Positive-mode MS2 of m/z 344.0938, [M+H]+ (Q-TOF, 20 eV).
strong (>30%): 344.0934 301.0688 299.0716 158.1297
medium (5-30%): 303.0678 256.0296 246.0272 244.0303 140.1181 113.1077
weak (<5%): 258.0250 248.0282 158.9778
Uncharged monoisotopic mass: 343.0854
Best-matching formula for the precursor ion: C15H20Cl2N3O2+
Fragment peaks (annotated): 299.0716 C14H17Cl2N2O+; 244.0303 C11H12Cl2NO+; 158.1297 C7H16N3O+
What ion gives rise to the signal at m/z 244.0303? C11H12Cl2NO+
NEUTRAL_LOSSES: CH3NO (formamide (or NH3 + CO)) to 299.0716
So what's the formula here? C15H19Cl2N3O2
Degrees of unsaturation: 7
Which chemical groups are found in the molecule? amide, tertiary amine, benzene ring, aryl chloride
Connectivity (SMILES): NC(=O)CN1CCCN(C(=O)Cc2ccc(Cl)c(Cl)c2)CC1
